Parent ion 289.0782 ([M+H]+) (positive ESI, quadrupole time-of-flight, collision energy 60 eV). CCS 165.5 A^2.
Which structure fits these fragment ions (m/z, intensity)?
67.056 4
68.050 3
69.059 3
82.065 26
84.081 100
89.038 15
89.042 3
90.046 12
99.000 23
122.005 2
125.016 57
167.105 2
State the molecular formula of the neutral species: C12H17ClN2O2S. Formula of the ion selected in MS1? C12H18ClN2O2S+. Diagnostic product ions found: 84.081 = tetrahydropyridinium (piperidine type). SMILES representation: Cc1cc(Cl)ccc1S(=O)(=O)NC1CCNCC1.
